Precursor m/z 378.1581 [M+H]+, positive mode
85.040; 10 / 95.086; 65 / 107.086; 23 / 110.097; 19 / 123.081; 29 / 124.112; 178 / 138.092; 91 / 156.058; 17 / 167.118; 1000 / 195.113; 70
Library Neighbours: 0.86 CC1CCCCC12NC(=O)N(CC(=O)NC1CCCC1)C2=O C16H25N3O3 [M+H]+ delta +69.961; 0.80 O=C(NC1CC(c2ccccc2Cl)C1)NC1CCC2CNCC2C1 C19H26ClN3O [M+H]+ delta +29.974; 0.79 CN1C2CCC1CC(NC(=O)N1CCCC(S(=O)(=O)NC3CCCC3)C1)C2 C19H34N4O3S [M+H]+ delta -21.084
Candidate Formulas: C10H26ClFN7O3P (+0.2 ppm), C19H24ClN3O3 (+0.5 ppm), C14H27ClF3N3OS (-1.9 ppm); 92 CHNOPSFCl formulas within 10 ppm
Formula: C19H24ClN3O3
Smiles: Cc1cc(C)c(NC(=O)CN2C(=O)NC3(CCC(C)CC3)C2=O)c(Cl)c1
Instrument: Bruker timsTOF Pro 2
Collision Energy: 40 eV
Ccs: 189.6
